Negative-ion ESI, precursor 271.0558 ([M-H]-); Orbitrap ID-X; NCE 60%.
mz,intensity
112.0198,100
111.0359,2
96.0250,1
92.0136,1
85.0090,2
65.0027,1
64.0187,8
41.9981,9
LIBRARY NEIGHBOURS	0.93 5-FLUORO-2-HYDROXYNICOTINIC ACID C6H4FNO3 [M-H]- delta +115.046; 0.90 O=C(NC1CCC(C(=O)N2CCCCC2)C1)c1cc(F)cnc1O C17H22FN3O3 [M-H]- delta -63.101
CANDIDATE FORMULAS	C11H13FN2O3S (-0.1 ppm), C9H15F3N2S2 (+0.7 ppm), C19H9FO (-2.5 ppm); 19 CHNOPSFCl formulas within 5 ppm
FORMULA	C11H13FN2O3S
FRAGMENTS	64.0187 C4H2N-; 41.9981 CNO-
GROUPS	amide; sulfonamide; pyridine; aryl fluoride
SMILES	O=C(NS(=O)(=O)c1ccc(F)cn1)C1CCCC1
